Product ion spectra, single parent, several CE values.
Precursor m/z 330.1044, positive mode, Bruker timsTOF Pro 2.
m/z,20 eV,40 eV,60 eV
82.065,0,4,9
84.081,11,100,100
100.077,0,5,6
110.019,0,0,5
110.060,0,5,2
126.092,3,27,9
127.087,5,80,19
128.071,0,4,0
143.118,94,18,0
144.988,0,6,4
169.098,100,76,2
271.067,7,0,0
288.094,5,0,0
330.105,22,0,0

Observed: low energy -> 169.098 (C8H13N2O2+) base peak; high energy -> 84.081 (C5H10N+) base peak.
Adduct	[M+H]+
Fragments	169.098 C8H13N2O2+, 143.118 C7H15N2O+, 127.087 C6H11N2O+, 126.092 C7H12NO+, 84.081 C5H10N+
Formula	C14H20ClN3O2S
Smiles	CC(=O)NC1CCCN(C(=O)NCCc2ccc(Cl)s2)C1
